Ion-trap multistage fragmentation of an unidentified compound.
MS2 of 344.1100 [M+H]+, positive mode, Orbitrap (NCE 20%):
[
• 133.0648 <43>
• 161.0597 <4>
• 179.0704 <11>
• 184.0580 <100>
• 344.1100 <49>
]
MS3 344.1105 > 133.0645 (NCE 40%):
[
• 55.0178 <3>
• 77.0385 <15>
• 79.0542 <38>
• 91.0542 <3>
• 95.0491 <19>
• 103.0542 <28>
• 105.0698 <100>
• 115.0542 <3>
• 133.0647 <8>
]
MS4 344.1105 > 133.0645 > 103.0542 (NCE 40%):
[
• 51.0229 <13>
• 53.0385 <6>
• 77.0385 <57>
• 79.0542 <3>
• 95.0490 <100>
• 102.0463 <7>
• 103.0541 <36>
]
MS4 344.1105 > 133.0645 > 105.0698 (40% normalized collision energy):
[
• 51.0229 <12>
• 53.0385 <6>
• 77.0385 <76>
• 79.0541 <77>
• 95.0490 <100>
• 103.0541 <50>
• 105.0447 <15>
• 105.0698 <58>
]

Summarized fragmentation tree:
C16H17F3NO4+ -(C7H8F3NO3)-> C9H9O+ -(CH2O)-> C8H7+
C16H17F3NO4+ -(C7H8F3NO3)-> C9H9O+ -(CO)-> C8H9+
formula: C16H16F3NO4
smiles: C(=O)(C1COc2ccccc2C1)N1CCC(C(=O)O)(C(F)(F)F)C1
